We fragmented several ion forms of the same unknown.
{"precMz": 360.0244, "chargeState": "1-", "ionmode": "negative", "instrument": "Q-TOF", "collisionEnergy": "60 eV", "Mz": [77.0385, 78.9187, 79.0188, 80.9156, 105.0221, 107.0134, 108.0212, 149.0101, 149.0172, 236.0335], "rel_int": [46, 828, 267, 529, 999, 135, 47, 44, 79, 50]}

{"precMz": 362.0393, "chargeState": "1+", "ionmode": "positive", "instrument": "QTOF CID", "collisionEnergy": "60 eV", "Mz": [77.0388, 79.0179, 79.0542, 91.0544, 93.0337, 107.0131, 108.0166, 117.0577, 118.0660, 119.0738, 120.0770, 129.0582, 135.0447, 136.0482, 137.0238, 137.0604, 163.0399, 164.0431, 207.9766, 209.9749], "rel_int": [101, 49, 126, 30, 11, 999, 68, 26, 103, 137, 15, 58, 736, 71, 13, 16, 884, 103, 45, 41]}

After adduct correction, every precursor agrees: 361.0317 from 360.0244 as [M-H]-; 361.0320 from 362.0393 as [M+H]+.
1. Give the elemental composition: C17H16BrNO3
2. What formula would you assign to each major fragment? from the [M+H]+ precursor, 163.0399 C9H7O3+; 135.0447 C8H7O2+; 119.0738 C8H9N+; 107.0131 C6H3O2+; 79.0542 C6H7+
3. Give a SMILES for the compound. CCc1cc(Br)ccc1NC(=O)c1ccc2c(c1)OCCO2
